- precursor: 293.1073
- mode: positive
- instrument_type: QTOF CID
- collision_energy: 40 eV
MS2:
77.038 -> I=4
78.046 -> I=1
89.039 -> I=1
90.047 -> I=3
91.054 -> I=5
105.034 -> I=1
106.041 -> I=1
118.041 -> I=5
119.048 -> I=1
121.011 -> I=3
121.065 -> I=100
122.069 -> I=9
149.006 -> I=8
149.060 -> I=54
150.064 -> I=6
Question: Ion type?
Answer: [M+H]+
Question: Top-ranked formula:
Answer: C13H16N4O2S
Question: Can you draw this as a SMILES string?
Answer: COC(=O)c1ccc(CSc2nnnn2C(C)C)cc1
Question: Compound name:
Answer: methyl 4-({[1-(propan-2-yl)-1H-1,2,3,4-tetrazol-5-yl]sulfanyl}methyl)benzoate
